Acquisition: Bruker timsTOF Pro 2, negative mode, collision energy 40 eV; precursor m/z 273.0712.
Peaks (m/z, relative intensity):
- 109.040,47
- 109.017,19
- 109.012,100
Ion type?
[M-H]-
Formula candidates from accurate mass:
C7H14N8S2 (+0.7 ppm), C14H11F5 (+1.4 ppm), C12H8F2N6 (+2.3 ppm), C14H14N2O2S (+3.2 ppm), C16H12F2O2 (-7.5 ppm); 39 CHNOPSFCl formulas within 10 ppm
Formula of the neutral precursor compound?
C14H14N2O2S
Note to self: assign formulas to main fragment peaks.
109.040 C5H5N2O-; 109.012 C6H5S-
2D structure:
CC(Sc1ccccc1)C(=O)Nc1ncccc1O
